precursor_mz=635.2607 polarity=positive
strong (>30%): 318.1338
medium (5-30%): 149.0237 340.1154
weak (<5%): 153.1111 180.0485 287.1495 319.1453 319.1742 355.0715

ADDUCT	[2M+H]+
FORMULA	C17H19NO5
PRECURSOR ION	C34H39N2O10+
FRAGMENTS	318.1338 C17H20NO5+; 149.0237 C8H5O3+
RDBE	9
GROUPS	carboxylic acid, amide, benzene ring, piperidine
NAME	1-(1,3-dioxaindane-4-carbonyl)-octahydro-1H-cyclopenta[b]pyridine-4-carboxylic acid
SMILES	O=C(O)C1CCN(C(=O)c2cccc3c2OCO3)C2CCCC12
INSTRUMENT	Bruker timsTOF Pro 2
COLLISION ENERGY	stepped 20/40/60 eV
CCS	235.9
